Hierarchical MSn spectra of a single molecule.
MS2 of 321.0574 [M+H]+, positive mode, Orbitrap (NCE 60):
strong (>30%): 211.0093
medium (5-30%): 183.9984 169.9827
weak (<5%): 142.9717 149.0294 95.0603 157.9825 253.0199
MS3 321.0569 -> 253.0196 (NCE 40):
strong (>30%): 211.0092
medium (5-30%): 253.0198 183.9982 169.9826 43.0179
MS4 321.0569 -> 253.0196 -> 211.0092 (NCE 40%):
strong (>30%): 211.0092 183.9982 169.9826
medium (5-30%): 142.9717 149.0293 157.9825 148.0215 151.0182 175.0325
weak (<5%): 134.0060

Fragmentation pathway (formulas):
C14H14ClN4OS+ -(C3H4N2)-> C11H10ClN2OS+ -(C2H2O)-> C9H8ClN2S+
FORMULA	C14H13ClN4OS
SMILES	CC(=O)N(CCn1cccn1)c1nc2c(Cl)cccc2s1
